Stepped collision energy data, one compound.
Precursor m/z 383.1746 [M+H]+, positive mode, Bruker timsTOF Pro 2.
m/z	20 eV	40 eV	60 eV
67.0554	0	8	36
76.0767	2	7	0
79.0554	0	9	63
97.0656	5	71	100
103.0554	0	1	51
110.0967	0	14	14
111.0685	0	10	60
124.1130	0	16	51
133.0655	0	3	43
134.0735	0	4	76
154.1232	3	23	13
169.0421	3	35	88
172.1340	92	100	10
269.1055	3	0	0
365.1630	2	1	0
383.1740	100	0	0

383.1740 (C19H28ClN2O4+) is most intense at low collision energy but is overtaken by 97.0656 (C6H9O+) at high collision energy.
1. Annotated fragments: 172.1340 C9H18NO2+, 169.0421 C9H10ClO+, 154.1232 C9H16NO+, 133.0655 C9H9O+, 124.1130 C8H14N+, 111.0685 C6H9NO+, 110.0967 C7H12N+, 103.0554 C8H7+
2. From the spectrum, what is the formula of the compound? C19H27ClN2O4
3. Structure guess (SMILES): COc1ccc(CCNC(=O)N2CC(C)OC3(CCOCC3)C2)c(Cl)c1
